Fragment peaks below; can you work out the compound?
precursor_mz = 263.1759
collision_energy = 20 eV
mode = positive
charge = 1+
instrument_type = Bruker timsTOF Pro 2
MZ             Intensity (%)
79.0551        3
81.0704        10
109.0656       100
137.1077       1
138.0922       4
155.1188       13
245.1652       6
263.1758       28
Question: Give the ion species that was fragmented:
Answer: [M+H]+
Question: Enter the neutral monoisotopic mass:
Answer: 262.1681
Question: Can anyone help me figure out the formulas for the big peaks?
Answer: 245.1652 C15H21N2O+; 155.1188 C8H15N2O+; 138.0922 C8H12NO+; 109.0656 C7H9O+; 81.0704 C6H9+
Question: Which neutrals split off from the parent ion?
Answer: H2O (water) to 245.1652
Question: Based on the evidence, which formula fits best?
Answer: C15H22N2O2
Question: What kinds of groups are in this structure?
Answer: amide, lactam
Question: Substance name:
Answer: N-{6-oxo-5-azaspiro[3.5]nonan-9-yl}bicyclo[3.1.0]hexane-6-carboxamide
Question: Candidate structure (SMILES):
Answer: O=C1CCC(NC(=O)C2C3CCCC32)C2(CCC2)N1
